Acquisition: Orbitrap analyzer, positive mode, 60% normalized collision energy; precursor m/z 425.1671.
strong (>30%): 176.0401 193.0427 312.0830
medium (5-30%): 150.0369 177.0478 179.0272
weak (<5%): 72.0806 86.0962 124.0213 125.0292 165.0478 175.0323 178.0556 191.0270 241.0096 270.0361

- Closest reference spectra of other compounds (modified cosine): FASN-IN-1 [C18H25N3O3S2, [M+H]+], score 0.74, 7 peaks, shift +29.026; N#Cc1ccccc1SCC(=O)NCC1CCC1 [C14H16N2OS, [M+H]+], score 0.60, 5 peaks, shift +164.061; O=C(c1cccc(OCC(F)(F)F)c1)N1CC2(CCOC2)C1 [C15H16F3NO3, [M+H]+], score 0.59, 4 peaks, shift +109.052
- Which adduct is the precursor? [M+H]+
- Give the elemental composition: C19H28N4O3S2
- Give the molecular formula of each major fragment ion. 312.0830 C13H18N3O2S2+; 193.0427 C9H9N2OS+; 176.0401 C9H8N2S+
- Functional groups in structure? amide; sulfonamide; piperidine; thiazole
- Elucidated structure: CCCN(C)S(=O)(=O)c1cc(-c2nc(C)cs2)n(CC(=O)N2CCCCC2)c1
- Compound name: N-METHYL-5-(4-METHYL-1,3-THIAZOL-2-YL)-1-[2-OXO-2-(PIPERIDIN-1-YL)ETHYL]-N-PROPYL-1H-PYRROLE-3-SULFONAMIDE
